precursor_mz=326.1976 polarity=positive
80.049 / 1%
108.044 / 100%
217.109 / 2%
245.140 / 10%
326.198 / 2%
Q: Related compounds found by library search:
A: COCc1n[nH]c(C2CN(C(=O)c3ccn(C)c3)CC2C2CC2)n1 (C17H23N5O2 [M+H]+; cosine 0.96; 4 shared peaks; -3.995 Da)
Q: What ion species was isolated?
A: [M+H]+
Q: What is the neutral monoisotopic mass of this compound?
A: 325.1903
Q: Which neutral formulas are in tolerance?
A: C18H23N5O (+0.2 ppm), C10H25ClFN9 (-0.7 ppm), C18H31NS2 (+1.6 ppm); 11 CHNOPSFCl formulas within 5 ppm
Q: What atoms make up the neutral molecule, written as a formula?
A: C18H23N5O
Q: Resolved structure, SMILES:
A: Cn1cccc1C(=O)N1CCN(c2cc3c(nn2)CCCC3)CC1
Q: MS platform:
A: Orbitrap ID-X
Q: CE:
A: NCE 45
